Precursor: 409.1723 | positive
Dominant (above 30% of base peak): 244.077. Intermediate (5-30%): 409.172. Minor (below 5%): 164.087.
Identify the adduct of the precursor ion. [M+H]+. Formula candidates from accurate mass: C24H22F2N2O2 (+0.2 ppm), C20H34Cl2O2S (-1.6 ppm), C23H27ClF2O2 (-4.3 ppm); 78 CHNOPSFCl formulas within 5 ppm. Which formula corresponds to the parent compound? C24H22F2N2O2. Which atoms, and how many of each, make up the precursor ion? C24H23F2N2O2+. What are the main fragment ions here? 244.077 C14H11FNO2+. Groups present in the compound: amide; tertiary amine; benzene ring; pyrrolidine; aryl fluoride. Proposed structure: NC(=O)c1ccc(Oc2ccc(CN3CCCC3c3cccc(F)c3)cc2)c(F)c1. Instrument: Orbitrap ID-X. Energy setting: 20% (normalized).
